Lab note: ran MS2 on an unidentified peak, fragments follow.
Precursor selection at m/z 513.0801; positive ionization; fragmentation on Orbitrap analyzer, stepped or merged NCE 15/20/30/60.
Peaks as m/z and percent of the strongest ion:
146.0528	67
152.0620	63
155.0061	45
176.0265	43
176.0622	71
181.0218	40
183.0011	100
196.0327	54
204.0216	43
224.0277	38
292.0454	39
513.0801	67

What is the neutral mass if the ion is [M+H]+? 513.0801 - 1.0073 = 512.0728 Da.
Taking C24H16Cl2F2N6O from the 331 candidates at 5 ppm (-0.5 ppm error, RDBE 18).
Observed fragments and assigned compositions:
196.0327 C10H8ClFN+, loss of C14H9ClFN5O
181.0218 C10H7ClF+, loss of C14H10ClFN6O
176.0622 C9H7FN3+, loss of C15H10Cl2FN3O
176.0265 C10H7ClN+, loss of C14H10ClF2N5O
152.0620 C7H7FN3+, loss of C17H10Cl2FN3O
Identified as CC1=C(C(=O)Nc2cc3cn[nH]c3cc2F)C(c2ccc(Cl)cc2F)N=C(c2ccnc(Cl)c2)N1 (molecular formula C24H16Cl2F2N6O).
